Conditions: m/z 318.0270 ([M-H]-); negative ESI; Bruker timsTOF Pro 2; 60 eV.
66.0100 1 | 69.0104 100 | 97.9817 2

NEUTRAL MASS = 319.0335
FORMULA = C12H9ClF3N3O2
PRECURSOR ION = C12H8ClF3N3O2-
SMILES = CC(NC(=O)c1cc(Cl)cc(C(F)(F)F)c1)c1ncon1
